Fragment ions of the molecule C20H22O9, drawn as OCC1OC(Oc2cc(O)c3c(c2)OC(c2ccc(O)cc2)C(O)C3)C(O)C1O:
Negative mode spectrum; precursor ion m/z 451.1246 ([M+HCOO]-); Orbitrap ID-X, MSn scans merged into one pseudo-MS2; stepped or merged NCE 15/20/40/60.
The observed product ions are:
41.0031[5.1] [C2HO-], 57.0345[5.9] [C3H5O-], 69.0345[6.8] [C4H5O-], 83.0138[5.6] [C4H3O2-], 93.0345[9.4] [C6H5O-], 95.0502[9.4] [C6H7O-], 97.0294[42.1] [C5H5O2-], 119.0502[4.9] [C8H7O-], 123.0451[4.6] [C7H7O2-], 125.0244[13.7] [C6H5O3-], 133.0294[4.6] [C8H5O2-], 134.0373[6.3] [C8H6O2-], 135.0451[8.0] [C8H7O2-], 137.0244[13.5] [C7H5O3-], 187.0761[7.5] [C12H11O2-], 189.0553[8.1] [C11H9O3-], 205.0864[10.8] [C12H13O3-], 229.0863[13.8] [C14H13O3-], 273.0754[100.0] [C15H13O5-], 405.1165[17.8]
